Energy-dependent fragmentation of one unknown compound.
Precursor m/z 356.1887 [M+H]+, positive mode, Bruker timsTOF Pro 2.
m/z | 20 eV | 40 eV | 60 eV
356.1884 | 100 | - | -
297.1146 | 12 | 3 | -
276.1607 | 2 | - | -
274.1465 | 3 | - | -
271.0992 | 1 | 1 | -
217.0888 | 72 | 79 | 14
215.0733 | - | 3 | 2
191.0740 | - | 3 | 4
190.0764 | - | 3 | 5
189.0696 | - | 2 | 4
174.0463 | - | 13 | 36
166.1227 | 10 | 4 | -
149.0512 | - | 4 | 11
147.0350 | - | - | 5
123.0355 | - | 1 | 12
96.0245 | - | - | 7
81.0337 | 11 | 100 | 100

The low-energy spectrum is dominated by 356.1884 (C19H23FN5O+), the high-energy spectrum by 81.0337 (C5H5O+).
1. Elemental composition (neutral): C19H22FN5O
2. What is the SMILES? CC(C)N(CCNc1ccnc(-c2ccc(F)cn2)n1)Cc1ccco1
